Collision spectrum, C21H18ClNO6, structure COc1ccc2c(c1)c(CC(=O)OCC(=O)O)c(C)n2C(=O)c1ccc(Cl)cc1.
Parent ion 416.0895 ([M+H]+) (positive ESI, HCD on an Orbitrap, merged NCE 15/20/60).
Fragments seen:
# major
138.9945
# moderate
119.0855, 129.0101, 139.0056, 174.0917, 260.0922, 312.0794
# minor
98.0962, 416.0902
